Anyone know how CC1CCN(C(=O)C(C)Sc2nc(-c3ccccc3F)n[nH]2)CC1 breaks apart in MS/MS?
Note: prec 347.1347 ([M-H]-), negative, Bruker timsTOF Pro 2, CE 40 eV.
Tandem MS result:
strong (>30%): 194.0191 165.0051 193.0111 220.0350
medium (5-30%): 248.0299 162.0471 192.0282 188.0626
weak (<5%): 228.0248 202.0412
CCS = 185.1
